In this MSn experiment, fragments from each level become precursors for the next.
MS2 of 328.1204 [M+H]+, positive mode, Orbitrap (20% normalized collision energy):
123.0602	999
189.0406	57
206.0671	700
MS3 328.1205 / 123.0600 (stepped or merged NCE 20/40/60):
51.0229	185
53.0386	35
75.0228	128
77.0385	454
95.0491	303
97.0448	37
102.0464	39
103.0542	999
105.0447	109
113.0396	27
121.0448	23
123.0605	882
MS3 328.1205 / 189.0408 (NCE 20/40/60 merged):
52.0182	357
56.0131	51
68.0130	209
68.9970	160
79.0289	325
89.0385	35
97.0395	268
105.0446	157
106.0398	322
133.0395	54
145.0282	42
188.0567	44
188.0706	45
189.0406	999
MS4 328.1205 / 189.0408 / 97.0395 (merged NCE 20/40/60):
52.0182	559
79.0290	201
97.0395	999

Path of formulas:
C16H15FN5O2+, minus C8H7N5O2 gives C8H8F+
C16H15FN5O2+, minus C8H10FN gives C8H5N4O2+
formula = C16H14FN5O2
smiles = CC(NC(=O)Cc1nnc(-c2cnccn2)o1)c1ccc(F)cc1
name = N-[1-(4-FLUOROPHENYL)ETHYL]-2-[5-(PYRAZIN-2-YL)-1,3,4-OXADIAZOL-2-YL]ACETAMIDE
